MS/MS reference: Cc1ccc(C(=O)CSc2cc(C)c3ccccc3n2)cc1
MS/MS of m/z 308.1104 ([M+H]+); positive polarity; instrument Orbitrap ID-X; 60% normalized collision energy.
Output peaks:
- LARGE (above 30% of base peak): 105.069 [C8H9+] 119.049 [C8H7O+] 175.045 [C10H9NS+] 188.053 [C11H10NS+]
- MEDIUM (5-30%): 79.054 [C6H7+] 91.054 [C7H7+] 109.064 115.054 [C9H7+] 142.065 [C10H8N+] 160.075
